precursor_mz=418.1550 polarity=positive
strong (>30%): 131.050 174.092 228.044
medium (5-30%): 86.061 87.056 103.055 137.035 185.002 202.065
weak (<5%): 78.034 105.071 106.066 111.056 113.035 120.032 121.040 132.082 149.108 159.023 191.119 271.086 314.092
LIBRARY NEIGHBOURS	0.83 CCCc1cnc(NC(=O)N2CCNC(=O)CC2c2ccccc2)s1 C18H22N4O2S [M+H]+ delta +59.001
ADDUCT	[M+H]+
NEUTRAL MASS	417.1471
CANDIDATE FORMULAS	C19H23N5O4S (+1.6 ppm), C18H25ClF5NO2 (-4.0 ppm), C16H29F2NO5S2 (+5.3 ppm), C13H23ClF3N7O3 (-6.2 ppm), C14H27ClF2N5O3P (-7.4 ppm); 157 CHNOPSFCl formulas within 10 ppm
FORMULA	C19H23N5O4S
RDBE	11
GROUPS	lactam, sulfonamide, urea, benzene ring, pyridine
SMILES	CN(C)S(=O)(=O)c1ccc(NC(=O)N2CCNC(=O)CC2c2ccccc2)nc1
INSTRUMENT	Bruker timsTOF Pro 2
COLLISION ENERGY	40 eV
CCS	198.8
